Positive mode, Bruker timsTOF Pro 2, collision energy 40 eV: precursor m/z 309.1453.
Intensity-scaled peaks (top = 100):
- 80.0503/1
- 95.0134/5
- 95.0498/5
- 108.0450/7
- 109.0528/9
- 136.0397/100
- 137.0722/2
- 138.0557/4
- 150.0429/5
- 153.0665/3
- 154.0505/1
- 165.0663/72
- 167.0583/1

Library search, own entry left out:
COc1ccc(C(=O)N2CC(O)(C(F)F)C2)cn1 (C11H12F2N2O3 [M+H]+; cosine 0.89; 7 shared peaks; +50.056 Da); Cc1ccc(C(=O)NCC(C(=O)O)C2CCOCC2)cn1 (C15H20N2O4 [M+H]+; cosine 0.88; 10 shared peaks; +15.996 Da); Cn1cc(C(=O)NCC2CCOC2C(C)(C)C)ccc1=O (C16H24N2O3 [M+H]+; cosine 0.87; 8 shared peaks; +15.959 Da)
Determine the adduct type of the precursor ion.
[M+H]+
What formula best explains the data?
C15H20N2O5
Fragmentation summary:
165.0663 C8H9N2O2+; 136.0397 C7H6NO2+; 109.0528 C6H7NO+
Count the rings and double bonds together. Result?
7
SMILES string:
O=C(O)C(CNC(=O)c1ccc(=O)n(C)c1)C1CCOCC1
Proper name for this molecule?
3-[(1-methyl-6-oxo-1,6-dihydropyridin-3-yl)formamido]-2-(oxan-4-yl)propanoic acid
